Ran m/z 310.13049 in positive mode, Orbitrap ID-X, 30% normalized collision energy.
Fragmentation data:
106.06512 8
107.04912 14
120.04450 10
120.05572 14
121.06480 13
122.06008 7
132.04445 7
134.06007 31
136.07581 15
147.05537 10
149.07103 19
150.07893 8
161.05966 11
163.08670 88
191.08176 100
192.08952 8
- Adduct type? [M+H]+
- Neutral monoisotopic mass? 309.1226
- Report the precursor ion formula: C16H16N5O2+
- What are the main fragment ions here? 191.08176 C10H11N2O2+; 163.08670 C9H11N2O+; 149.07103 C8H9N2O+; 136.07581 C8H10NO+; 134.06007 C8H8NO+
- Peak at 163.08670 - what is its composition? C9H11N2O+
- To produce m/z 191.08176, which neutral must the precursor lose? C6H5N3
- Molecular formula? C16H15N5O2
- How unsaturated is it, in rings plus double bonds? 12
- Functional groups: amide; methoxy; benzene ring
- Can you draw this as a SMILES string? COc1ccccc1C=NNC(=O)Cn1nc2ccccc2n1
